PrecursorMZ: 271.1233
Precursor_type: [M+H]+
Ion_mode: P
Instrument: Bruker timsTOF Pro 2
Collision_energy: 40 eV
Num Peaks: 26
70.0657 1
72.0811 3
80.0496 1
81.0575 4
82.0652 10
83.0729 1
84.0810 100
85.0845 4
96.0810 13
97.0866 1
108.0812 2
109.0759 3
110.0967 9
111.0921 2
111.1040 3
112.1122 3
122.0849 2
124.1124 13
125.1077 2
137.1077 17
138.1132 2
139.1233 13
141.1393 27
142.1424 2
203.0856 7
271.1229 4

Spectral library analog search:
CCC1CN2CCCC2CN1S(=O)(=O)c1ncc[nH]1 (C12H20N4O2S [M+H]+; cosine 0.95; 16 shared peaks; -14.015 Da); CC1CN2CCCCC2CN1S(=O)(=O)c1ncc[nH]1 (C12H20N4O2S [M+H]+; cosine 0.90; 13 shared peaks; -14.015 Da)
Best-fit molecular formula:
C11H18N4O2S
Fragment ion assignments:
141.1393 C8H17N2+, 137.1077 C8H13N2+, 84.0810 C5H10N+
Candidate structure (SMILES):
n1cc[nH]c1S(=O)(=O)N1CC2CCCN2CC1C
